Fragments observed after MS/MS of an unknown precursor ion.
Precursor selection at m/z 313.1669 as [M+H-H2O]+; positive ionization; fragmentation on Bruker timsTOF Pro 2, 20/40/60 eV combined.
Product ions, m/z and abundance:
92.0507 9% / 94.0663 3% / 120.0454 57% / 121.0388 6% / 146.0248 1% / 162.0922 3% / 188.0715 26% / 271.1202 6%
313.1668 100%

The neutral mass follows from [M+H-H2O]+ as 313.1669 + 17.0033 = 330.1702 Da.
The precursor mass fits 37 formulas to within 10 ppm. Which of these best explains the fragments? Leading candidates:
C10H22N10OS +0.9 ppm, 100%
C17H22N4O3 +3.0 ppm, 100%
C12H23ClN8O +5.6 ppm, 100%
Rather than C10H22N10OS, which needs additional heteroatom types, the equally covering C17H22N4O3 is selected (+3.0 ppm, RDBE 9).
Fragment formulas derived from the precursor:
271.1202 C14H15N4O2+, loss of C3H6
188.0715 C11H10NO2+, loss of C6H11N3
162.0922 C10H12NO+, loss of C7H9N3O
121.0388 C6H5N2O+, loss of C11H16N2O
120.0454 C7H6NO+, loss of C10H15N3O
94.0663 C6H8N+, loss of C11H13N3O2
92.0507 C6H6N+, loss of C11H15N3O2
Observed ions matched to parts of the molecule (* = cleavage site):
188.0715 *CC(*)CNC(=O)COc1ccccc1
All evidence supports C17H22N4O3 with the connectivity Cn1cnnc1C1CC(O)C(CNC(=O)COc2ccccc2)C1.
